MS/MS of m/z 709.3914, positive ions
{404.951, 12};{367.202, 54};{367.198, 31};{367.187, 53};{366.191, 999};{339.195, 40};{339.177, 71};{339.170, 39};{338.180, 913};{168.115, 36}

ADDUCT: [2M+Na]+
FORMULA: C18H25N5O2
GROUPS: amide; benzene ring
SMILES: CC(OC1CCCCCC1)C(=O)NCc1ccc(-c2nnn[nH]2)cc1
INSTRUMENT: Bruker timsTOF Pro 2
COLLISION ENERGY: 40 eV
CCS: 277.8
